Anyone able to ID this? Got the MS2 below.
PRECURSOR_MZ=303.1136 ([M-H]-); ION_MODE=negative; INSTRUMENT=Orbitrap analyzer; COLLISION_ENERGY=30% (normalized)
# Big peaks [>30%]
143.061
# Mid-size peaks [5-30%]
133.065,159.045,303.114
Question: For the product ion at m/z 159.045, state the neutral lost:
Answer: C9H8N2
Question: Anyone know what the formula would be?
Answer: C19H16N2O2
Question: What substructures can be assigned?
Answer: amide; benzene ring; pyridine
Question: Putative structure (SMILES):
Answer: O=C(Nc1cnc2ccccc2c1)C1CCOc2ccccc21
